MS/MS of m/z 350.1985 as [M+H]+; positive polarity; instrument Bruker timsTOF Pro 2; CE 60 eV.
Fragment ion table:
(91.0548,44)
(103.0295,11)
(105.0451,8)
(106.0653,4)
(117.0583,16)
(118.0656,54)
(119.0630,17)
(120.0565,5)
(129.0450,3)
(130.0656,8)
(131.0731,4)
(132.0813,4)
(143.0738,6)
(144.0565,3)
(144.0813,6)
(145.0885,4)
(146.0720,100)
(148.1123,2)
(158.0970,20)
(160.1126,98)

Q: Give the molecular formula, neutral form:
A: C20H23N5O
Q: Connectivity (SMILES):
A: CN(CC(=O)NCc1ccccc1N1CCCC1)c1ccc(C#N)cn1
Q: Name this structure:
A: 2-[(5-cyanopyridin-2-yl)(methyl)amino]-N-{[2-(pyrrolidin-1-yl)phenyl]methyl}acetamide
